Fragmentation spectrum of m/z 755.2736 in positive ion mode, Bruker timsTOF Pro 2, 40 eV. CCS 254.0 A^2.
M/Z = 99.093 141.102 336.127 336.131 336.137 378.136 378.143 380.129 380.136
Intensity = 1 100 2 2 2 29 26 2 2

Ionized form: [2M+H]+. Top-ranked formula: C17H20FN5O2S. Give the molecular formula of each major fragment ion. 141.102 C7H13N2O+. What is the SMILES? CC(=O)N1CCN(Cc2nnc(C(=O)NCc3ccc(F)cc3)s2)CC1.
